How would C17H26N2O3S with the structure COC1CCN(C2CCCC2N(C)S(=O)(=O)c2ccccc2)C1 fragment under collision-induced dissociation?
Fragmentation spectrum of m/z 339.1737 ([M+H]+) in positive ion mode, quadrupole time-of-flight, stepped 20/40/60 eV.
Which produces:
- 339.1746 = 100 C17H27N2O3S+
- 238.0904 = 19 C12H16NO2S+
- 172.0437 = 5 C7H10NO2S+
- 168.1389 = 26 C10H18NO+
- 141.0011 = 12 C6H5O2S+
- 140.1075 = 4 C8H14NO+
- 136.1125 = 10 C9H14N+
- 77.0392 = 16 C6H5+
Collision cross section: 174.3
